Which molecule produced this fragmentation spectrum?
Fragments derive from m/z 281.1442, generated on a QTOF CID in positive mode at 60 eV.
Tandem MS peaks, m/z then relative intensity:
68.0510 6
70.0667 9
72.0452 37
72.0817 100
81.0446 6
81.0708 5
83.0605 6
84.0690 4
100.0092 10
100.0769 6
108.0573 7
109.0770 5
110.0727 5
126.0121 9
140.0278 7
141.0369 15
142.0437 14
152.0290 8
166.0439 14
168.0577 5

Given [M+H]+, one obtains M = 281.1442 - 1.0073 = 280.1369 Da.
Accurate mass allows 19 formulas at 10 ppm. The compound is C13H20N4OS (+4.1 ppm, 6 rings plus double bonds).
Going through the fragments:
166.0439 C7H8N3S+, loss of C6H13NO
152.0290 C6H6N3S+, loss of C7H15NO
142.0437 C5H8N3S+, loss of C8H13NO
140.0278 C5H6N3S+, loss of C8H15NO
100.0769 C5H10NO+, loss of C8H11N3S
72.0817 C4H10N+, loss of C9H11N3OS
72.0452 C3H6NO+, loss of C10H15N3S
70.0667 C4H8N+, loss of C9H13N3OS
68.0510 C4H6N+, loss of C9H15N3OS
Fragment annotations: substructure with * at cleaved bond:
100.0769 *C(C)C(=O)N(C)C
72.0452 *C(=O)N(C)C
Formula C13H20N4OS - structure CC(Sc1nnc(C2CC2)n1C1CC1)C(=O)N(C)C.
